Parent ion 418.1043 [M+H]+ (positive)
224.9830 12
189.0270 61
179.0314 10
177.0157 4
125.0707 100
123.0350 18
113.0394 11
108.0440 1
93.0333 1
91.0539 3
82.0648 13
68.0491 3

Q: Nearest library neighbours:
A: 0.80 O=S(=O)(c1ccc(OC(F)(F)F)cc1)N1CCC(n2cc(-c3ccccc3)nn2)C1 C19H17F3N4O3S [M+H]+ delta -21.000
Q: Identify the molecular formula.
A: C17H18F3N3O4S
Q: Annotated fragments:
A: 224.9830 C7H4F3O3S+, 125.0707 C6H9N2O+, 68.0491 C4H6N+
Q: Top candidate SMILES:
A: Cc1cc(C)nc(OC2CCN(S(=O)(=O)c3ccc(OC(F)(F)F)cc3)C2)n1
Q: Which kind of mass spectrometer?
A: Orbitrap ID-X
Q: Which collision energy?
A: NCE 60%
